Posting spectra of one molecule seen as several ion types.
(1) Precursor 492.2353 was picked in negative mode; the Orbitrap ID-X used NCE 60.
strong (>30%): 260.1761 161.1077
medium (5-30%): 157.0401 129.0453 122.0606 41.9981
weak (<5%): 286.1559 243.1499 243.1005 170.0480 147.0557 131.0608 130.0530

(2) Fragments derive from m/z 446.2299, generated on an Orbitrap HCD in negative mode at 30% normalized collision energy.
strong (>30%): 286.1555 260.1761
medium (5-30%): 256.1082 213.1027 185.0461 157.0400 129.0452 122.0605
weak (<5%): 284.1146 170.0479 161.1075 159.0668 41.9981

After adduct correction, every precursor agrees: 447.2371 from 492.2353 as [M+HCOO]-; 447.2372 from 446.2299 as [M-H]-.
1. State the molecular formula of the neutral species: C24H29N7O2
2. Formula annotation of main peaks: from the [M-H]- precursor, 286.1555 C16H20N3O2-, 260.1761 C15H22N3O-, 213.1027 C13H13N2O-, 185.0461 C9H5N4O-, 129.0452 C8H5N2-
3. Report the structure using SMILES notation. CCCC(NC(=O)Cc1ccc(-n2cnnn2)cc1)C(=O)Nc1cccc(N2CCCC2)c1
